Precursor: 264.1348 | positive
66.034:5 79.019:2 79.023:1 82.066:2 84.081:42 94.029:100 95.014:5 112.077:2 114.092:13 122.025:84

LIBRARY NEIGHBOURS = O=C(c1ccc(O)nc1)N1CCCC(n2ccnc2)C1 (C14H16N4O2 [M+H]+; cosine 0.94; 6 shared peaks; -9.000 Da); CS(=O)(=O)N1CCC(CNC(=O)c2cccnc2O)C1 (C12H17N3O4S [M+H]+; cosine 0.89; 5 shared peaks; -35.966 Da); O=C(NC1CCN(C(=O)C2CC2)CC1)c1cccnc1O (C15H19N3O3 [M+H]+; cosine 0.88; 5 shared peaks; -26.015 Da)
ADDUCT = [M+H]+
CANDIDATE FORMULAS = C13H17N3O3 (+2.0 ppm), C11H19F2N3S (+2.8 ppm), C8H18ClN7O (+5.3 ppm); 11 CHNOPSFCl formulas within 10 ppm
FORMULA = C13H17N3O3
PRECURSOR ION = C13H18N3O3+
FRAGMENTS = 122.025 C6H4NO2+; 114.092 C6H12NO+; 94.029 C5H4NO+; 84.081 C5H10N+; 66.034 C4H4N+
DIAGNOSTIC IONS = 84.081 = tetrahydropyridinium (piperidine type)
NAME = 1-(6-hydroxypyridine-3-carbonyl)-N-methylpiperidine-3-carboxamide
SMILES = CNC(=O)C1CCCN(C(=O)c2ccc(O)nc2)C1
INSTRUMENT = Bruker timsTOF Pro 2
COLLISION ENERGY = 60 eV
CCS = 157.8
